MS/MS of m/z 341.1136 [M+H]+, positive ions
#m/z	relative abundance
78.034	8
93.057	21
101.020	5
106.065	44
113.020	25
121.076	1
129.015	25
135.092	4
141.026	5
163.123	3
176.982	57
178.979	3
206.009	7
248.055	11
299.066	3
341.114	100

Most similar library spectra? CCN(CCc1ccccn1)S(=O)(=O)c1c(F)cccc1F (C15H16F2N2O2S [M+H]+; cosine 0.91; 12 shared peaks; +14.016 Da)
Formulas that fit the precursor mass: C16H18F2N2O2S (+1.8 ppm), C15H17FN2O6 (-2.2 ppm), C11H13F5N6O (-2.3 ppm), C12H18F2N2O7 (-5.5 ppm), C18H19ClF2O2 (+6.3 ppm); 87 CHNOPSFCl formulas within 10 ppm
Formula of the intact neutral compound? C16H18F2N2O2S
Structure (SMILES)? CCCN(CCc1ccccn1)S(=O)(=O)c1ccc(F)cc1F
Which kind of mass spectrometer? Bruker timsTOF Pro 2
Collision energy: stepped 20/40/60 eV
CCS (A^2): 169.9
